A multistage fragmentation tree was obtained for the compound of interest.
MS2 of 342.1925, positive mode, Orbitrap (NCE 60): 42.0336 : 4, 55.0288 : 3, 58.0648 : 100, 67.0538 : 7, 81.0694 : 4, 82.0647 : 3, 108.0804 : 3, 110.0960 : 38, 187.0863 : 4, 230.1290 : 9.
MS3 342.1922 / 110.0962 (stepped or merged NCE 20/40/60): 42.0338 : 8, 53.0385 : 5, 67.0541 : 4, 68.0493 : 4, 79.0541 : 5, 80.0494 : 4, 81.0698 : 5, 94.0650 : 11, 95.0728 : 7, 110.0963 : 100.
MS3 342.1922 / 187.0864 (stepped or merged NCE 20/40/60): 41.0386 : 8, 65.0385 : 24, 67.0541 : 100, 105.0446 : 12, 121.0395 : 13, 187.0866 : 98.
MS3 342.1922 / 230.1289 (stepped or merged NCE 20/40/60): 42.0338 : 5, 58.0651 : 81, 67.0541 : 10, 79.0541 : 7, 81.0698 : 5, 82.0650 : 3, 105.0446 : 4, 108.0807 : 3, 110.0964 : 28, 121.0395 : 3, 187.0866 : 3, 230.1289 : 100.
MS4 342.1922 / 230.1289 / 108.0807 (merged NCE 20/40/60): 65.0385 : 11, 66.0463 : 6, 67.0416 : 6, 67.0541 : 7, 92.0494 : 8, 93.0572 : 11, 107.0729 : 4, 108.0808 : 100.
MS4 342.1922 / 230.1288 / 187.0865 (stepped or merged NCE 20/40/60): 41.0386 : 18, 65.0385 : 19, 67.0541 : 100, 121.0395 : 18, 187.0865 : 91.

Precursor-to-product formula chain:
C18H24N5O2+, minus C11H12N4O2 gives C7H12N+
C18H24N5O2+, minus C7H13N3O gives C11H11N2O+
C18H24N5O2+, minus C5H8N2O gives C13H16N3O+, minus C6H6N2O gives C7H10N+
C18H24N5O2+, minus C5H8N2O gives C13H16N3O+, minus C2H5N gives C11H11N2O+
adduct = [M+H]+
formula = C18H23N5O2
smiles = CC(C)c1noc(CN2CCCC(COc3cc(C#N)ccn3)C2)n1
